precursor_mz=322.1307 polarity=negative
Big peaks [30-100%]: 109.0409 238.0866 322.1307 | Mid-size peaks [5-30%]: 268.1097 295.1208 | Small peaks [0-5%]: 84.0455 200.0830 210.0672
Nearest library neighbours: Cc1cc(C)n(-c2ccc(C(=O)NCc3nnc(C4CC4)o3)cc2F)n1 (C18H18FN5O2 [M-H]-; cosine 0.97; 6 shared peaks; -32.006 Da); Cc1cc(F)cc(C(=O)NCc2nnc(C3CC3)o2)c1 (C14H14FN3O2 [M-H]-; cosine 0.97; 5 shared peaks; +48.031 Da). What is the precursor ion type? [M-H]-. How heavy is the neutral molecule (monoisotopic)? 323.1382. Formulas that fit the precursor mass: C17H25NOS2 (+0.7 ppm), C17H17N5O2 (-0.8 ppm), C14H21ClF3N3 (+1.1 ppm), C10H22N5O5P (+6.6 ppm), C15H16F3N5 (+6.8 ppm); 33 CHNOPSFCl formulas within 10 ppm. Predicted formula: C17H17N5O2. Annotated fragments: 295.1208 C16H15N4O2-, 200.0830 C11H10N3O-, 109.0409 C5H5N2O-. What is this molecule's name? N-[(5-cyclopropyl-1,3,4-oxadiazol-2-yl)methyl]-4-(4-methyl-1H-pyrazol-1-yl)benzamide. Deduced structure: Cc1cnn(-c2ccc(C(=O)NCc3nnc(C4CC4)o3)cc2)c1. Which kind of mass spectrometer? Bruker timsTOF Pro 2. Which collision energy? 20 eV. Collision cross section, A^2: 190.3.
